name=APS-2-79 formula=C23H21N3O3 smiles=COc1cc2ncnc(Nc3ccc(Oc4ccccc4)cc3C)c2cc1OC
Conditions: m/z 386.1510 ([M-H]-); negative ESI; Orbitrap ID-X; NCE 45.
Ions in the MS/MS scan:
strong (>30%): 328.1082 [C20H14N3O2-] 356.1027 [C21H14N3O3-]
medium (5-30%): 370.1184 [C22H16N3O3-] 371.1261 [C22H17N3O3-]
weak (<5%): 312.1130 [C20H14N3O-] 332.0852 341.0790 342.1235 [C21H16N3O2-] 355.0976
